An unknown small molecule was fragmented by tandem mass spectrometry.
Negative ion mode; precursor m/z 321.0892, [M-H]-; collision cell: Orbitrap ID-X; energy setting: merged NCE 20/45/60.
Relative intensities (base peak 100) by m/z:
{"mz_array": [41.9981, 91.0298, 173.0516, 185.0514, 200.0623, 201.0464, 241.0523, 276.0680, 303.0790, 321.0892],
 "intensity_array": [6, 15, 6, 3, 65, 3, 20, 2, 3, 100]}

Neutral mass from [M-H]-: 321.0892 + 1.0073 = 322.0965 Da.
Candidates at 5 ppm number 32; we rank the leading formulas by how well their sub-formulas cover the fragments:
C9H19N6O3PS -3.8 ppm, 100%
C16H11FN6O -4.2 ppm, 100%
C10H19ClN6O2S -4.3 ppm, 100%
Candidate C16H11FN6O preferred (-4.2 ppm, RDBE 14); candidates such as C9H19N6O3PS achieve the same coverage only with more heteroatom kinds.
Assign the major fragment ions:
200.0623 C11H7FN3-, loss of C5H3N3O
91.0298 C5H3N2-, loss of C11H7FN4O
41.9981 CNO-, loss of C15H10FN5; cyanate
Here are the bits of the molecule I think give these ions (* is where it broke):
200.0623 *Nc1nc2cc(F)ccc2n2cccc12
Which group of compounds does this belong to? Diazanaphthalenes / Benzodiazines
Structure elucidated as O=C(NNc1nc2cc(F)ccc2n2cccc12)c1cnccn1; its formula is C16H11FN6O.
